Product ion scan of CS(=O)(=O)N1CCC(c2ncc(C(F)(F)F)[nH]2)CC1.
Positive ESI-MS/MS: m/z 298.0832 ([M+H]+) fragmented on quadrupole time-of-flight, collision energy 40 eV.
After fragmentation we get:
INTENSE (above 30% of base peak): 163.0491
MODERATE (5-30%): 82.0658,83.0732,137.0336,143.0430,150.0414,176.0569,177.0641,199.0928,278.0780,298.0848
